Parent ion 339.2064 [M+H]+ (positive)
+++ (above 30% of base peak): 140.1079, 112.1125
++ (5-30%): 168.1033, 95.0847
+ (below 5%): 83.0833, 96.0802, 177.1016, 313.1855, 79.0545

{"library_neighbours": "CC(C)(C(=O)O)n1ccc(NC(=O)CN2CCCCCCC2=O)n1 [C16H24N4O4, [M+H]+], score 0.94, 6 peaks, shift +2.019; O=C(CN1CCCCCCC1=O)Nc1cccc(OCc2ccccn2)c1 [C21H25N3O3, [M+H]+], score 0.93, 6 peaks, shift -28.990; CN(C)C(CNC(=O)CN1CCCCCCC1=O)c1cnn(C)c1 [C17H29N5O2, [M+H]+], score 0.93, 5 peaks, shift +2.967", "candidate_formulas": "C11H24F2N8O2 (+0.3 ppm), C21H26N2O2 (-0.9 ppm), C18H30ClF3 (+0.9 ppm), C16H26F4N2O (+2.9 ppm), C20H31ClO2 (-6.3 ppm); 28 CHNOPSFCl formulas within 10 ppm", "formula": "C21H26N2O2", "precursor_ion": "C21H27N2O2+", "fragments": "168.1033 C9H14NO2+, 140.1079 C8H14NO+, 112.1125 C7H14N+, 96.0802 C6H10N+, 95.0847 C7H11+", "smiles": "O=C(CN1CCCCCCC1=O)NCCc1ccc2ccccc2c1", "name": "N-[2-(naphthalen-2-yl)ethyl]-2-(2-oxoazocan-1-yl)acetamide", "instrument": "Bruker timsTOF Pro 2", "collision_energy": "40 eV", "ccs": "176.2"}
